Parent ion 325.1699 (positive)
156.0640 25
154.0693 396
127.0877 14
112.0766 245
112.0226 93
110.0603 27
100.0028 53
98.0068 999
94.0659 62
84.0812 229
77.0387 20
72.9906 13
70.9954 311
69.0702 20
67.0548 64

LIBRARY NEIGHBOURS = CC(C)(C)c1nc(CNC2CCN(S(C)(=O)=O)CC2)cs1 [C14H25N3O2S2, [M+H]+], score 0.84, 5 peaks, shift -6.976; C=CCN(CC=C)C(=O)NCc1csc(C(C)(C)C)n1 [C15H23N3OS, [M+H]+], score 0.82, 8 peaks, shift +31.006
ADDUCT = [M+H]+
NEUTRAL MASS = 324.1620
CANDIDATE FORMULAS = C15H24N4O2S (+1.9 ppm), C14H28O6S (+6.1 ppm), C15H21FN4O3 (+8.8 ppm); 32 CHNOPSFCl formulas within 10 ppm
FORMULA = C15H24N4O2S
DIAGNOSTIC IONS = 84.0812 = tetrahydropyridinium (piperidine type)
SMILES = CC(C)(C)c1nc(CNC(=O)N2CCC(C(N)=O)CC2)cs1
INSTRUMENT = Bruker timsTOF Pro 2
COLLISION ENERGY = 60 eV
CCS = 176.5
